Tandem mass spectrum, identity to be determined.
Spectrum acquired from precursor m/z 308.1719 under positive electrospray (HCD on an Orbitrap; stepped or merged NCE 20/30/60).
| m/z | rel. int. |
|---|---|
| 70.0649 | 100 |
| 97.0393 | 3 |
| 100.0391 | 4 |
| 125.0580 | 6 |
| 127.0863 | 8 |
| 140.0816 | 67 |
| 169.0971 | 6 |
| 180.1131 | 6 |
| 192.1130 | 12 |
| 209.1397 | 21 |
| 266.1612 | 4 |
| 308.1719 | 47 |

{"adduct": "[M+H]+", "neutral_mass": "307.1644", "fragments": "209.1397 C10H17N4O+, 192.1130 C10H14N3O+, 180.1131 C9H14N3O+, 169.0971 C8H13N2O2+, 140.0816 C6H10N3O+, 127.0863 C6H11N2O+, 125.0580 C5H7N3O+, 70.0649 C4H8N+", "formula": "C14H21N5O3", "smiles": "CC(=O)NCC(=O)N1CCC(Oc2ccc(N(C)C)nn2)C1"}
